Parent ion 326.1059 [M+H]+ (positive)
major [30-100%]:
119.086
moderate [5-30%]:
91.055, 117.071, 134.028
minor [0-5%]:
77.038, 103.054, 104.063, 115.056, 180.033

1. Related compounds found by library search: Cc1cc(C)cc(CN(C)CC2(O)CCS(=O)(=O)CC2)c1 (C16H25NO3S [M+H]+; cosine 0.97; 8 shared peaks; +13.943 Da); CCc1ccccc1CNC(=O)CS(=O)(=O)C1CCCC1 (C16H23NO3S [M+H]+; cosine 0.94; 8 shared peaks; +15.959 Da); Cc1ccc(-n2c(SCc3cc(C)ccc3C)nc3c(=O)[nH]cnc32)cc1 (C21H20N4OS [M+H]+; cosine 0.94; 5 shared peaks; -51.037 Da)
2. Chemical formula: C15H19NO5S
3. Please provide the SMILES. CCc1ccccc1CC(=O)N1CCS(=O)(=O)CC1C(=O)O
4. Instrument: Bruker timsTOF Pro 2
5. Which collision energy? 40 eV
6. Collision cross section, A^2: 172.1
